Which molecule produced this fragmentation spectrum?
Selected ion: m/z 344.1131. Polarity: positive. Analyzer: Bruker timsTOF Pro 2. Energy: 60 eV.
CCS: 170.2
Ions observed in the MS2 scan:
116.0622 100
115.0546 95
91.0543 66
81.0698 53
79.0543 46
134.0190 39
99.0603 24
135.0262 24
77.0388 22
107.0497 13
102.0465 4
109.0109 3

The [M+H]+ assignment implies a neutral mass of 344.1131 - 1.0073 = 343.1058 Da.
Of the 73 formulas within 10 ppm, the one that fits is C16H19F2NO3S (+1.3 ppm, RDBE 7).
Peak-by-peak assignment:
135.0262 C8H7S+, loss of C8H13F2NO3
134.0190 C8H6S+, loss of C8H14F2NO3
116.0622 C9H8+, loss of C7H12F2NO3S
115.0546 C9H7+, loss of C7H13F2NO3S
99.0603 C6H8F+, loss of C10H12FNO3S
91.0543 C7H7+, loss of C9H13F2NO3S; benzyl/tropylium
81.0698 C6H9+, loss of C10H11F2NO3S
79.0543 C6H7+, loss of C10H13F2NO3S
77.0388 C6H5+, loss of C10H15F2NO3S; phenyl
Confirmed: O=C(NC1CCS(=O)(=O)c2ccccc21)C1(C(F)F)CCCC1 (C16H19F2NO3S).
